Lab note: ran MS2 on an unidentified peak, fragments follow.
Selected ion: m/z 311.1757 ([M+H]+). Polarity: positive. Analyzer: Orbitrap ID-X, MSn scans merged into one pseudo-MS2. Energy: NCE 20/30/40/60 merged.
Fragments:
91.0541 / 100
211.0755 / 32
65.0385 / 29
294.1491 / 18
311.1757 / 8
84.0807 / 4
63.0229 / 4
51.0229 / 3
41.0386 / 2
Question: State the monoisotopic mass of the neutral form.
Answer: 310.1681
Question: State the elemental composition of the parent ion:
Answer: C19H23N2O2+
Question: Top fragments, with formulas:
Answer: 294.1491 C19H20NO2+, 211.0755 C14H11O2+, 91.0541 C7H7+, 84.0807 C5H10N+, 65.0385 C5H5+, 63.0229 C5H3+, 51.0229 C4H3+
Question: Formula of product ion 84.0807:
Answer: C5H10N+
Question: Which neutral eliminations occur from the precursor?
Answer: H3N (ammonia) to 294.1491
Question: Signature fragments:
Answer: 91.0541 = benzyl/tropylium
Question: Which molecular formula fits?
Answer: C19H22N2O2
Question: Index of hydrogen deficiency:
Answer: 10
Question: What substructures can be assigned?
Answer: amide; primary amine; benzene ring
Question: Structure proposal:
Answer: C1CCC1(N)CNC(=O)c1ccc(OCc2ccccc2)cc1
